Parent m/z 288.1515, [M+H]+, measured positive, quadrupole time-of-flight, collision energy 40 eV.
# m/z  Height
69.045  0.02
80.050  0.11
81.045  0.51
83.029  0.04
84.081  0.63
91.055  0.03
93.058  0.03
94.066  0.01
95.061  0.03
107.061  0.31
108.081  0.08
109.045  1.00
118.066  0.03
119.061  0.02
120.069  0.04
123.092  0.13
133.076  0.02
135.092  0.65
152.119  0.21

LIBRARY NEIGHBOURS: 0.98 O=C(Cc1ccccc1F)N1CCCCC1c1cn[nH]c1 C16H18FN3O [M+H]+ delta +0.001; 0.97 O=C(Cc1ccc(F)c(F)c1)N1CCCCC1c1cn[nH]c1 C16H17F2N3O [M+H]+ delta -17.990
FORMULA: C16H18FN3O
FRAGMENTS: 152.119 C8H14N3+, 135.092 C8H11N2+, 123.092 C7H11N2+, 109.045 C7H6F+, 108.081 C7H10N+, 107.061 C6H7N2+, 84.081 C5H10N+, 80.050 C5H6N+
SMILES: O=C(Cc1ccc(F)cc1)N1CCCCC1c1cn[nH]c1
